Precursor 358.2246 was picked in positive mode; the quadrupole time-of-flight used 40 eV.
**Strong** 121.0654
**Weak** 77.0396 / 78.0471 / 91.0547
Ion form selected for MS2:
[M+H]+
Monoisotopic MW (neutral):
357.2165
Best-matching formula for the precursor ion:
C19H28N5O2+
Which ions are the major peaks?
121.0654 C8H9O+
Which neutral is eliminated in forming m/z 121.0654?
C11H19N5O
Based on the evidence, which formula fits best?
C19H27N5O2
Structure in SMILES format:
COc1ccc(Cn2cnc(NC(=O)N3CC(C)CCCC3C)n2)cc1
What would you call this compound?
N-{1-[(4-methoxyphenyl)methyl]-1H-1,2,4-triazol-3-yl}-2,6-dimethylazepane-1-carboxamide
